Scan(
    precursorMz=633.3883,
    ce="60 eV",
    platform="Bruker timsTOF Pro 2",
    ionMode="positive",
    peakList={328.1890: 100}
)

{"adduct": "[2M+Na]+", "formula": "C18H27NO3"}
